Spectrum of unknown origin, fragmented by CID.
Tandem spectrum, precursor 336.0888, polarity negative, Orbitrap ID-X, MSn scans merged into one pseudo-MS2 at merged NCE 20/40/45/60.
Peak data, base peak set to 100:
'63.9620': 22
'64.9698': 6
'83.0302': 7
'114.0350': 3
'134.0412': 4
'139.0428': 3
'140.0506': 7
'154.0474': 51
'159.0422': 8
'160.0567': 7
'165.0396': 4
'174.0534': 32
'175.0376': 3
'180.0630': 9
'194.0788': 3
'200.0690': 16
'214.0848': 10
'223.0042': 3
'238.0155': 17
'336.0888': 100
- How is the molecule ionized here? [M-H]-
- Formula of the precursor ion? C14H17F3NO3S-
- Which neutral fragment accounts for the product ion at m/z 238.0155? C6H10O
- what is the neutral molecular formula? C14H18F3NO3S
- Please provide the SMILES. Cc1cc(C(F)(F)F)ccc1S(=O)(=O)NC1CCCOCC1
